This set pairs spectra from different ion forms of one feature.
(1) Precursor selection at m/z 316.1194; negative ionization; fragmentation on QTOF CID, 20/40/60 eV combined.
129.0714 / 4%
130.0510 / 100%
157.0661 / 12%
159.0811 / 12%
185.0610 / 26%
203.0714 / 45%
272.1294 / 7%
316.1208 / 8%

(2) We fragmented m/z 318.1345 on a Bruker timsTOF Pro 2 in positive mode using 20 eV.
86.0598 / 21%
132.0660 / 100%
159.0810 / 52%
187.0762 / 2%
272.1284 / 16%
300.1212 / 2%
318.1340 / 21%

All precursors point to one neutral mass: 317.1267 from 316.1194 as [M-H]-, 317.1272 from 318.1345 as [M+H]+.
Question: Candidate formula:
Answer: C17H19NO5
Question: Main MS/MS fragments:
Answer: from the [M+H]+ precursor, 272.1284 C16H18NO3+, 159.0810 C11H11O+, 132.0660 C5H10NO3+, 86.0598 C4H8NO+
Question: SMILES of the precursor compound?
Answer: Cc1ccc2c(CC(=O)N3CCOCC3C(=O)O)coc2c1C
